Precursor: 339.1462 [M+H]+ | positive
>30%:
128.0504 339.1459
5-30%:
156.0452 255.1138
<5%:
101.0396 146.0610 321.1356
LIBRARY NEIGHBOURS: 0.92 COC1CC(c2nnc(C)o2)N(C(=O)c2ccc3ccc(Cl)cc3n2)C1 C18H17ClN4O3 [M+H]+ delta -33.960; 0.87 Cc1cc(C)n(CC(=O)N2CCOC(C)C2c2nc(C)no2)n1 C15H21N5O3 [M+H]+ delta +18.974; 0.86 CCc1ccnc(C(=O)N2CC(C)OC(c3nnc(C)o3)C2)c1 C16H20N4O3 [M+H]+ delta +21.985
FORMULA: C18H18N4O3
NAME: 2-[(2R,3S)-2-methyl-3-(3-methyl-1,2,4-oxadiazol-5-yl)morpholine-4-carbonyl]quinoline
SMILES: Cc1noc(C2C(C)OCCN2C(=O)c2ccc3ccccc3n2)n1
INSTRUMENT: Bruker timsTOF Pro 2
COLLISION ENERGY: 20/40/60 eV combined
